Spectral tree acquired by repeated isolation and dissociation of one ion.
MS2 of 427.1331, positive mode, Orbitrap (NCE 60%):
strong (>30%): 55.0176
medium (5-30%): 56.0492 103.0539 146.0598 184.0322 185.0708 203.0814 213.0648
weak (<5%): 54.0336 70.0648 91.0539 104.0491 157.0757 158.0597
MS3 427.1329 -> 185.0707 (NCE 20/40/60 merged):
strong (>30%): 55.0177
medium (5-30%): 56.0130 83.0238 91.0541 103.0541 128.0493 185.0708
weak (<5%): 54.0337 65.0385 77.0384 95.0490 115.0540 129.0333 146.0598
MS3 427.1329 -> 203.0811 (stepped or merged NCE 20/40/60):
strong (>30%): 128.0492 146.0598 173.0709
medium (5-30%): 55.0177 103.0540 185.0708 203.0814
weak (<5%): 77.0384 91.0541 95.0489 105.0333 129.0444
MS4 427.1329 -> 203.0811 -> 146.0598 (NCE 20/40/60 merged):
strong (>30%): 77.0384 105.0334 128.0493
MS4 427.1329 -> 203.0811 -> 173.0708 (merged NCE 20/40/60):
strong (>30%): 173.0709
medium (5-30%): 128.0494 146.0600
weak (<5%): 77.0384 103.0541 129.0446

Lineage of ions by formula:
C22H21ClFN4O2+ -(C11H12ClFN2O)-> C11H9N2O+
{"adduct": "[M+H]+", "formula": "C22H20ClFN4O2", "smiles": "O=C(Cn1cnc(-c2ccccc2)cc1=O)N1CCN(c2ccc(F)c(Cl)c2)CC1"}
